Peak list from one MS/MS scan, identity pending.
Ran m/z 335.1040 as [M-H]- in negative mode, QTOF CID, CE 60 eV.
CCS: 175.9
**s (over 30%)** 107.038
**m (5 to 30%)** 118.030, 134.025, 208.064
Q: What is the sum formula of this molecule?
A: C19H16N2O4
Q: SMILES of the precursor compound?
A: COc1ccccc1NC(=O)c1ccccc1NC(=O)c1ccco1
